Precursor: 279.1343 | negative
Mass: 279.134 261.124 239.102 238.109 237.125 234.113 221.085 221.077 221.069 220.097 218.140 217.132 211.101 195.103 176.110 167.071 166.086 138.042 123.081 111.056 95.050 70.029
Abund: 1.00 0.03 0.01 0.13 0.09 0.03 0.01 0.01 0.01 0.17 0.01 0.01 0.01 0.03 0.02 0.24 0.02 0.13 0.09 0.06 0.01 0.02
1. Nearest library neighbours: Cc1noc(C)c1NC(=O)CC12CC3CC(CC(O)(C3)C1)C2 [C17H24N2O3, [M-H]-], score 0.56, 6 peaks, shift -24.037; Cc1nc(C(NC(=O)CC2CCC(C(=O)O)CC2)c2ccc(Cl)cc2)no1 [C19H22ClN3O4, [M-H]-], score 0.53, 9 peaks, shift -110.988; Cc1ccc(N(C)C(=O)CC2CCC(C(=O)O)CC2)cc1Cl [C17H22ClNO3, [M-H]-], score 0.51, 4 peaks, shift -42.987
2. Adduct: [M-H]-
3. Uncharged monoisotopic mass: 280.1423
4. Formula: C14H20N2O4
5. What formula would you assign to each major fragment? 220.097 C12H14NO3-, 167.071 C9H11O3-, 138.042 C6H6N2O2-
6. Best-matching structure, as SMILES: Cc1noc(C)c1NC(=O)CC1CCC(C(=O)O)CC1
7. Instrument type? Bruker timsTOF Pro 2
8. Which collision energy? 20 eV
9. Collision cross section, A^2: 174.9
